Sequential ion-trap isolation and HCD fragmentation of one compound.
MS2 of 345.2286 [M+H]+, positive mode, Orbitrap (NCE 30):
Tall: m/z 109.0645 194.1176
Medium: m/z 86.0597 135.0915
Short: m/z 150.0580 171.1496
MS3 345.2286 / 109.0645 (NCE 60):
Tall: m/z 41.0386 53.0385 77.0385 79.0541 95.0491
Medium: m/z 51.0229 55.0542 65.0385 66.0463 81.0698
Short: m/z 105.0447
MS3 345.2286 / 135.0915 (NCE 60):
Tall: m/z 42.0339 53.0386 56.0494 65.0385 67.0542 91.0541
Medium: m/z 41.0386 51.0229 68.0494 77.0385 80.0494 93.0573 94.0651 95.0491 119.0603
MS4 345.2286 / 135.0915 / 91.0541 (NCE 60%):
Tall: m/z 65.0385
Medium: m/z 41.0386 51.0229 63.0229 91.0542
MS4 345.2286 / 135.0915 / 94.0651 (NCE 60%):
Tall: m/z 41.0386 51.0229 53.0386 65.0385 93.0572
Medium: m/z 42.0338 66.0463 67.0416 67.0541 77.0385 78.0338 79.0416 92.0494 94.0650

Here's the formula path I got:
C19H29N4O2+, minus C12H20N4O gives C7H9O+
C19H29N4O2+, minus C11H18N2O2 gives C8H11N2+, minus CH4N2 gives C7H7+
C19H29N4O2+, minus C11H18N2O2 gives C8H11N2+, minus C2H3N gives C6H8N+
What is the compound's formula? C19H28N4O2. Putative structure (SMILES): Cn1nc(C2CC2)cc1CNC(=O)C1CCCCC1N1CCCC1=O.
